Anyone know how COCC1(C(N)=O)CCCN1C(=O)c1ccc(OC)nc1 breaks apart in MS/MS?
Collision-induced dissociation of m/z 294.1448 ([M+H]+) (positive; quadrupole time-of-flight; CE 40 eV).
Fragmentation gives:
peak | ProductMz | I | label
---: | ---: | ---: | ---:
1 | 138.0545 | 14.2 | C7H8NO2+
2 | 136.0397 | 100.0 | C7H6NO2+
3 | 114.0915 | 5.1 | C6H12NO+
4 | 113.0715 | 3.2 | C5H9N2O+
5 | 109.0524 | 11.9 | C6H7NO+
6 | 108.0449 | 14.5 | C6H6NO+
7 | 106.0287 | 3.8 | C6H4NO+
8 | 95.0130 | 10.3 | C5H3O2+
9 | 80.0496 | 3.6 | C5H6N+
10 | 78.0338 | 2.1 | C5H4N+
